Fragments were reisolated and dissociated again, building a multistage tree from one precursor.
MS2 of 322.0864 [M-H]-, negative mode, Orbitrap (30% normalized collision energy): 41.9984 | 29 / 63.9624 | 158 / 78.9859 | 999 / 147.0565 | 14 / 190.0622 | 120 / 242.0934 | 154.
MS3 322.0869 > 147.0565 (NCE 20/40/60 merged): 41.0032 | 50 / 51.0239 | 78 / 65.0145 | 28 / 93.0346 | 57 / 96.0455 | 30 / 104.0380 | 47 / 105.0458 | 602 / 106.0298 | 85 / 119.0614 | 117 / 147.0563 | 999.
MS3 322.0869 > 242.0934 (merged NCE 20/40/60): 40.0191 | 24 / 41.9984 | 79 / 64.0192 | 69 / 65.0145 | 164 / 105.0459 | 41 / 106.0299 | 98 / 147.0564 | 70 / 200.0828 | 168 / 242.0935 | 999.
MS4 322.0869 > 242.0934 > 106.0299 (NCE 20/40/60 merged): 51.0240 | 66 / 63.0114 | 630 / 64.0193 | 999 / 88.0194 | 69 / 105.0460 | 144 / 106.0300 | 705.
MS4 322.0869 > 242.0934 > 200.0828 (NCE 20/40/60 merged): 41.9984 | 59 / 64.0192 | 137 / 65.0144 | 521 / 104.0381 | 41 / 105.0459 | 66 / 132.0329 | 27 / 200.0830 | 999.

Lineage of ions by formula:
C14H16N3O4S- -(C6H9NO3S)-> C8H7N2O-
C14H16N3O4S- -(CH4O2S)-> C13H12N3O2- -(C2H2O)-> C11H10N3O-
formula: C14H17N3O4S
smiles: Cc1ccc(-c2cc(C(=O)N3CCC(S(C)(=O)=O)C3)n[nH]2)o1
